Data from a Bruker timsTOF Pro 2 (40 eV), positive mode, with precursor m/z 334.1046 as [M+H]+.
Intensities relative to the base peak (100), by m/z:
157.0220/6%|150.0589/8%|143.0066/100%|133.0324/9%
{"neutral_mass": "333.0966", "precursor_ion": "C15H22ClFNO2S+", "formula": "C15H21ClFNO2S", "rdbe": "5", "groups": "secondary amine, benzene ring, aryl fluoride, aryl chloride", "smiles": "CC(C)(CNC1CCCS(=O)(=O)C1)c1cccc(Cl)c1F"}
